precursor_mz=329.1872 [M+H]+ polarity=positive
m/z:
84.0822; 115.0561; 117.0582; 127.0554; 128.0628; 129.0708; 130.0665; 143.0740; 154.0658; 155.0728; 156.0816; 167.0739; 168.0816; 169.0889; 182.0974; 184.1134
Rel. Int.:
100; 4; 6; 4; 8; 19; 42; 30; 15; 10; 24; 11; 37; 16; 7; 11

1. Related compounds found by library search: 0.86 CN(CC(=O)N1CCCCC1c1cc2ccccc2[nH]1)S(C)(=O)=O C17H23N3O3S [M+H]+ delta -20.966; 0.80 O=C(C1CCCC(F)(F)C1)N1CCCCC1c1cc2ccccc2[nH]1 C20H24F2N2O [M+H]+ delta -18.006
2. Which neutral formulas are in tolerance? C17H29O4P (-1.3 ppm), C19H24N2O3 (+3.8 ppm), C12H29FN4OS2 (+9.9 ppm); 37 CHNOPSFCl formulas within 10 ppm
3. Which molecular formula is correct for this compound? C19H24N2O3
4. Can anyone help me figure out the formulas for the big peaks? 168.0816 C12H10N+, 130.0665 C9H8N+, 84.0822 C5H10N+
5. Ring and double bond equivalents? 9
6. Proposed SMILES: [nH]1c(C2CCCCN2C(=O)C(C)CC(=O)OC)cc2ccccc12
7. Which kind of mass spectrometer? Bruker timsTOF Pro 2
8. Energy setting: 60 eV
